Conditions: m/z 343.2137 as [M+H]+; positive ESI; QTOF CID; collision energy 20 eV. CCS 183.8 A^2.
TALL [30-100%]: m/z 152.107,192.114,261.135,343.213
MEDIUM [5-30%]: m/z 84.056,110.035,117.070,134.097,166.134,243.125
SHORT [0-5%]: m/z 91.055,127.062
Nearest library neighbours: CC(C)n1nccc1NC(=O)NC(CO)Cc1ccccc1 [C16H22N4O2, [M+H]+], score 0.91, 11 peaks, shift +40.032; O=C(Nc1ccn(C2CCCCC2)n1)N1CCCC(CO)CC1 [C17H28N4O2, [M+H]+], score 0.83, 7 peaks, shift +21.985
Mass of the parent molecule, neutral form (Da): 342.2056
Possible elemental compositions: C14H29F3N4S (-0.2 ppm), C19H26N4O2 (+2.5 ppm), C9H27FN10OS (-2.9 ppm), C15H32ClFN2O3 (-6.2 ppm), C12H31FN6S2 (+8.4 ppm); 33 CHNOPSFCl formulas within 10 ppm
Proposed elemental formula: C19H26N4O2
Can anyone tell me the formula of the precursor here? C19H27N4O2+
Which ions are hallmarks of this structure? 91.055 = benzyl/tropylium
Substructures: alcohol, urea, benzene ring, pyrazole
Tentative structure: O=C(Nc1ccnn1C1CCCCC1)NC(CO)Cc1ccccc1
